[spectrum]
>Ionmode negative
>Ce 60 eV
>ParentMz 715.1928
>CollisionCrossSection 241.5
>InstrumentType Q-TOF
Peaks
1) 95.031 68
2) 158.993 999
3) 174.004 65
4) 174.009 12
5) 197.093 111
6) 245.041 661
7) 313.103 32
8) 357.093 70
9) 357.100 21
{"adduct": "[2M-H]-", "formula": "C15H19FN2O5S", "fragments": "197.093 C9H13N2O3-, 158.993 C6H4FO2S-, 95.031 C6H4F-", "rdbe": "7", "groups": "carboxylic acid; amide; sulfonamide; benzene ring; aryl fluoride", "smiles": "CC(NS(=O)(=O)c1ccc(F)cc1)C(=O)NC1(CC(=O)O)CCC1"}
